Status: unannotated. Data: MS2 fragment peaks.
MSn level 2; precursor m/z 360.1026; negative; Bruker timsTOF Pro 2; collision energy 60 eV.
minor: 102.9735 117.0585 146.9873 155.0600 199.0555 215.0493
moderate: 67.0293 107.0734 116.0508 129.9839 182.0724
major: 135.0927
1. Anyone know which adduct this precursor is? [M-H]-
2. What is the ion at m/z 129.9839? C3H2N2O2S-
3. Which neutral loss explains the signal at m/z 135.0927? C9H7NO4S
4. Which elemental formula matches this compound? C17H19N3O4S
5. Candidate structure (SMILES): O=C(O)c1cccc2c1N(S(=O)(=O)c1cnn(C3CCCC3)c1)CC2
